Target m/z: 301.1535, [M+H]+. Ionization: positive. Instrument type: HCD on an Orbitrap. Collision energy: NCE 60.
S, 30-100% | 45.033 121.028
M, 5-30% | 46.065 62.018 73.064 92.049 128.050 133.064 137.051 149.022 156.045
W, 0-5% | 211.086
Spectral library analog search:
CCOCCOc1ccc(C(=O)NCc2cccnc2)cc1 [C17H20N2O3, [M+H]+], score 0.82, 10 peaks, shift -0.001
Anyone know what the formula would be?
C17H20N2O3
Top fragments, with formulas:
133.064 C9H9O+, 121.028 C7H5O2+, 92.049 C6H6N+, 46.065 C2H8N+, 45.033 C2H5O+
What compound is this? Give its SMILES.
COC(CNC(=O)c1cc(C2CC2)on1)c1ccccc1C
